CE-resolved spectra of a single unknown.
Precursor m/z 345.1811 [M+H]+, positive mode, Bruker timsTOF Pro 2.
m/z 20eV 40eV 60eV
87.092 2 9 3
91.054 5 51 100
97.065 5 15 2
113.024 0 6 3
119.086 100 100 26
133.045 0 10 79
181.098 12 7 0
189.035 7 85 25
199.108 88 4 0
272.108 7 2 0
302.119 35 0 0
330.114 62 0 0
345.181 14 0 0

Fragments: 199.108 C9H15N2O3+; 181.098 C9H13N2O2+; 119.086 C9H11+; 97.065 C6H9O+
Formula: C19H24N2O4
Smiles: CC(C)(C(=O)N1CCN(C(=O)C2(C(=O)O)CC2)CC1)c1ccccc1
